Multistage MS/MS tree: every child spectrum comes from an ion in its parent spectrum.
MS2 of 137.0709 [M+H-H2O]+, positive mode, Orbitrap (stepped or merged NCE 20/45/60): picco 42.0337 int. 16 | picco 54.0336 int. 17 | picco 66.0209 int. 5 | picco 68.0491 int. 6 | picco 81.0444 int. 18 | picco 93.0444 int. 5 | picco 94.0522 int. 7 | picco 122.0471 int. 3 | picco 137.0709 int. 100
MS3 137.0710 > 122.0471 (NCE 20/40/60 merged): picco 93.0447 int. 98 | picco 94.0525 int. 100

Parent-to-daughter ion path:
C7H9N2O+ -(CH3)-> C6H6N2O+
Which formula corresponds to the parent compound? C7H10N2O2. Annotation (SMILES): CCc1cc(C(=O)O)nn1C.
